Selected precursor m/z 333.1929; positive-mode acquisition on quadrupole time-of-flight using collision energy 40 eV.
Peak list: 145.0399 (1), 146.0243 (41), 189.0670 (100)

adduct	[M+H]+
formula	C17H24N4O3
groups	amide, alcohol, benzene ring, pyrimidine
smiles	CCN(CC)C(=O)CN(C)c1nc2ccccc2c(=O)n1CCO
name	N,N-diethyl-2-{[3-(2-hydroxyethyl)-4-oxo-3,4-dihydroquinazolin-2-yl](methyl)amino}acetamide
